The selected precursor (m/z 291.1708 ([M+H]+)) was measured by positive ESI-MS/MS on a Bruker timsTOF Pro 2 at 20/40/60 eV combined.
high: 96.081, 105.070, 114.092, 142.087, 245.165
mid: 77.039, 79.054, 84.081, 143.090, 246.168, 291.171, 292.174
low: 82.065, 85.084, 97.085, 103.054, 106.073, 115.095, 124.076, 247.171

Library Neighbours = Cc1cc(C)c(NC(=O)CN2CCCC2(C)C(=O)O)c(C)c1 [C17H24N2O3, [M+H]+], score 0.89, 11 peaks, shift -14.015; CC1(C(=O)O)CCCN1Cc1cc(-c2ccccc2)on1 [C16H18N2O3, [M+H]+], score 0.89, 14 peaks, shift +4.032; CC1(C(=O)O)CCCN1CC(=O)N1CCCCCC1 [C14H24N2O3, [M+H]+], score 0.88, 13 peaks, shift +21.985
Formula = C16H22N2O3
Precursor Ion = C16H23N2O3+
Fragments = 245.165 C15H21N2O+, 142.087 C7H12NO2+, 114.092 C6H12NO+
Smiles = Cc1ccccc1CNC(=O)CN1CCCC1(C)C(=O)O
